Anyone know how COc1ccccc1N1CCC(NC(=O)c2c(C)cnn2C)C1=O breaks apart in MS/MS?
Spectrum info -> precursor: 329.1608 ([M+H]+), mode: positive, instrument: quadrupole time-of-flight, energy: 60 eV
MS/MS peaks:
	68.050	4%
	77.039	2%
	95.061	6%
	97.077	3%
	118.065	3%
	120.045	23%
	121.052	12%
	123.056	100%
	130.065	10%
	136.076	3%
	146.060	7%
	147.068	7%
Ion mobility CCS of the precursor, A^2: 179.4
